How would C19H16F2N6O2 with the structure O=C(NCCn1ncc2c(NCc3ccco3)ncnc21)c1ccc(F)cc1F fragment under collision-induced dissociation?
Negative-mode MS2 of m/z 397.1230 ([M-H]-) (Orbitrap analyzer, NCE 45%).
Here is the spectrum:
+++ [above 30% of base peak]: 134.046 [C5H4N5-] 214.073 [C10H8N5O-]
++ [5-30%]: 41.998 [CNO-] 93.014 [C6H2F-] 113.020 [C6H3F2-] 133.039 [C5H3N5-] 160.062 [C7H6N5-] 203.068
